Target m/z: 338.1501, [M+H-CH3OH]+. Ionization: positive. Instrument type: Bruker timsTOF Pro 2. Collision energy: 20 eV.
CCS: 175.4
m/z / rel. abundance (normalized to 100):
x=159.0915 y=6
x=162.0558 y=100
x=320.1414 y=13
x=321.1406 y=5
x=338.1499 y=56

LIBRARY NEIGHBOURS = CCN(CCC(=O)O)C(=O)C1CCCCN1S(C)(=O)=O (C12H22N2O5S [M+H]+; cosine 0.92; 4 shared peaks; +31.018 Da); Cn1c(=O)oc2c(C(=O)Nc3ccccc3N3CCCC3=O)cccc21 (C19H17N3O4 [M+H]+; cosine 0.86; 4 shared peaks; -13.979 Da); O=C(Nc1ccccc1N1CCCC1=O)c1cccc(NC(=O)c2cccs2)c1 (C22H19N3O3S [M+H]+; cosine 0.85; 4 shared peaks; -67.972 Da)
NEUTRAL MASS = 369.1689
FORMULA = C20H23N3O4
FRAGMENTS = 320.1414 C19H18N3O2+, 162.0558 C9H8NO2+, 159.0915 C10H11N2+
GROUPS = ester; amide; lactam; methoxy; benzene ring
SMILES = c1cccc(NC(=O)c2[nH]c(CC)c(C(=O)OC)c2C)c1N1CCCC1=O
